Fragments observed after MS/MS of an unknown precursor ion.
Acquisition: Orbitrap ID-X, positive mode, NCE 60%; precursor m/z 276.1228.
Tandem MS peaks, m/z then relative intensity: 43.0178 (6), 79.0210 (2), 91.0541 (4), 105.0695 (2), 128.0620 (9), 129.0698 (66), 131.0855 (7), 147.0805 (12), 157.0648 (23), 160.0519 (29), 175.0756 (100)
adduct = [M+NH4]+
neutral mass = 258.0892
precursor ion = C15H18NO4+
fragments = 175.0756 C11H11O2+, 157.0648 C11H9O+, 129.0698 C10H9+
formula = C15H14O4
rdbe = 9
class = Benzenoids > Naphthalenes
groups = ester; benzene ring
smiles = CC(=O)Oc1cc(C)c(OC(C)=O)c2ccccc12
name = Acetomenaphthone
